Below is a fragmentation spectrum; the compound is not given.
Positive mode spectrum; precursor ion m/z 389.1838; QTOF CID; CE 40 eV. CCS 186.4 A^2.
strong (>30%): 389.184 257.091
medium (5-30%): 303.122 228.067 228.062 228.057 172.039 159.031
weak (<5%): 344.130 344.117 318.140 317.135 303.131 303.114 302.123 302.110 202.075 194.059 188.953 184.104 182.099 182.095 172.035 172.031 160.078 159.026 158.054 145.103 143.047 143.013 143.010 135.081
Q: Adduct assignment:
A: [M+Na]+
Q: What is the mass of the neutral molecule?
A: 366.1943
Q: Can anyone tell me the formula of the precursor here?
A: C22H26N2NaO3+
Q: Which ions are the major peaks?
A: 257.091 C12H14N2NaO3+; 228.067 C13H10NO3+; 159.031 C9H5NO2+
Q: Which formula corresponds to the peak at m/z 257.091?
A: C12H14N2NaO3+
Q: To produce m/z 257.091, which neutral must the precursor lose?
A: C10H12
Q: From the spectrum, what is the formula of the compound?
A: C22H26N2O3
Q: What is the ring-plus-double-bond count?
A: 11
Q: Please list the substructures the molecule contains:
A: amide; benzene ring
Q: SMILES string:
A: CN(C)C(=O)COc1ccccc1C(=O)NCC1CCCc2ccccc21
